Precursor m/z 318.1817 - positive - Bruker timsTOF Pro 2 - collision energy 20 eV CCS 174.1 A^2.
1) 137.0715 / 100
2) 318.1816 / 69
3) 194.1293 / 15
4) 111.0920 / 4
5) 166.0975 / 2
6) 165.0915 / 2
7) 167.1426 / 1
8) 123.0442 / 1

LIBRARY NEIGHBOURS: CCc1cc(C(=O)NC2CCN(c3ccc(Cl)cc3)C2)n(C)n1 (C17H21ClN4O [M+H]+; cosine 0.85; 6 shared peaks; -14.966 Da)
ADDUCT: [M+H]+
FORMULA: C17H23N3O3
FRAGMENTS: 194.1293 C10H16N3O+, 137.0715 C7H9N2O+, 111.0920 C6H11N2+
SMILES: CCc1c(C(=O)NCC(C)Oc2ccc(OC)cc2)cnn1C
